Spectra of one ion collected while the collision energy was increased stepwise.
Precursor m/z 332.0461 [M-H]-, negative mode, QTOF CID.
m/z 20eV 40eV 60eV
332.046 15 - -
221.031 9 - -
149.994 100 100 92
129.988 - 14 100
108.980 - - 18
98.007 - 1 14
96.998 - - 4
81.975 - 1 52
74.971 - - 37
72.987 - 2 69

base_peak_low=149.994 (C3H2F2N3S-); base_peak_high=129.988 (C3HFN3S-)
{"formula": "C11H13F2N5OS2", "smiles": "C(F)(F)c1nnc(NC(=O)N(CC)CCc2nccs2)s1", "name": "1-[5-(difluoromethyl)-1,3,4-thiadiazol-2-yl]-3-ethyl-3-[2-(1,3-thiazol-2-yl)ethyl]urea"}
